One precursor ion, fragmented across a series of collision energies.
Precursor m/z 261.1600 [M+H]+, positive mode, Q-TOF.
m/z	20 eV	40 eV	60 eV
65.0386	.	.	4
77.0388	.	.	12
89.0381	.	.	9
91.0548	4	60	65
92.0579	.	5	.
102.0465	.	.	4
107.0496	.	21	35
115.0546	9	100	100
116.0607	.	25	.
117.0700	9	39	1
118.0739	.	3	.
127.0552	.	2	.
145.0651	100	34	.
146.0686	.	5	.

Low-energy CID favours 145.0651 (C10H9O+), whereas high-energy CID favours 115.0546 (C9H7+).
- Product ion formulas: 145.0651 C10H9O+; 117.0700 C9H9+; 115.0546 C9H7+; 107.0496 C7H7O+; 91.0548 C7H7+; 77.0388 C6H5+
- what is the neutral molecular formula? C15H20N2O2
- What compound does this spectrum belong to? N-methyl-3-({[4-(prop-2-yn-1-yloxy)phenyl]methyl}amino)butanamide
- Connectivity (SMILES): C#CCOc1ccc(CNC(C)CC(=O)NC)cc1
